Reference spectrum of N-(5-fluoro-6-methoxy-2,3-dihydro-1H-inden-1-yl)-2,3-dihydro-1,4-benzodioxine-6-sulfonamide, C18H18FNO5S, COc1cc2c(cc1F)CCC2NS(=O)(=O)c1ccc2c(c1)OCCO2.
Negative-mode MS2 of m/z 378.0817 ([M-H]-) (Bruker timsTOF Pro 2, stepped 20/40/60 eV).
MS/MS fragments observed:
mz Abund label
94.0313 3
122.0247 26
148.0321 7
163.0421 3
178.0670 10 C10H9FNO-
199.0070 4 C8H7O4S-
214.0179 58 C8H8NO4S-
378.0823 100 C18H17FNO5S-
Ion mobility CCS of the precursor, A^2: 187.2
